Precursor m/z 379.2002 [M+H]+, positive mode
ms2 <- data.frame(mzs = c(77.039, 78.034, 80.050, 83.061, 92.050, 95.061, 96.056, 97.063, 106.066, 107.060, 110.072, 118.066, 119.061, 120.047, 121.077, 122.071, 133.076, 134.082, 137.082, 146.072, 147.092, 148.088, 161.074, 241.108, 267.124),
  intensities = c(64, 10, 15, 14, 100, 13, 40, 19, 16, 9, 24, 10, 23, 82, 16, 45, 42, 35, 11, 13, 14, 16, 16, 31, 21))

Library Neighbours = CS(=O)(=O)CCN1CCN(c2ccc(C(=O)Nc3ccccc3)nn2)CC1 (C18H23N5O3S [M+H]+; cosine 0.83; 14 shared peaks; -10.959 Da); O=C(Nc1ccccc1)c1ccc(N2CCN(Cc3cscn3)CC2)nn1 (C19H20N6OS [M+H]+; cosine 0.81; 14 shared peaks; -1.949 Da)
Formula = C19H22N8O
Fragments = 241.108 C13H13N4O+; 133.076 C8H9N2+; 122.071 C6H8N3+; 119.061 C7H7N2+; 110.072 C5H8N3+; 96.056 C4H6N3+; 92.050 C6H6N+; 77.039 C6H5+
Diagnostic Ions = 77.039 = phenyl
Smiles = Cc1nc(CN2CCN(c3ccc(C(=O)Nc4ccccc4)nn3)CC2)n[nH]1
Instrument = Bruker timsTOF Pro 2
Collision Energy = 60 eV
Ccs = 204.3
